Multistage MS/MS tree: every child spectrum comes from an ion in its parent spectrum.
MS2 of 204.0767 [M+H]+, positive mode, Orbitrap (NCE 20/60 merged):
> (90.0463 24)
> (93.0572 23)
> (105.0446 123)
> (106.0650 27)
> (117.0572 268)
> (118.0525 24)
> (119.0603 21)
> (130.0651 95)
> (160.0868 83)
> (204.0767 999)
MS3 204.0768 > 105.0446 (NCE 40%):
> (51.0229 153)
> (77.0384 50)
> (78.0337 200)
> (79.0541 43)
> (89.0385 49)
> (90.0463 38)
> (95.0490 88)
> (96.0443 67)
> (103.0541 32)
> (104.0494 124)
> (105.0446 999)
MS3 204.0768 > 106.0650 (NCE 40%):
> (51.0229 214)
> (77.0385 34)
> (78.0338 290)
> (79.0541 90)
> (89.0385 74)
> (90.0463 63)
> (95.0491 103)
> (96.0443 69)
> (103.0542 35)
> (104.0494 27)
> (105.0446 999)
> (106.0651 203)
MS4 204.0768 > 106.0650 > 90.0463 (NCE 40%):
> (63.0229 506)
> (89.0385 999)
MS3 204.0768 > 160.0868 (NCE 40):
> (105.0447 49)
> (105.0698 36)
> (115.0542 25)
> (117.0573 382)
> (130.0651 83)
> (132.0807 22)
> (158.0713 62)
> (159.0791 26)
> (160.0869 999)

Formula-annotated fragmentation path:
C10H10N3O2+ -(CO2)-> C9H10N3+
Formula	C10H9N3O2
Smiles	Cn1nc(-c2ccncc2)cc1C(=O)O
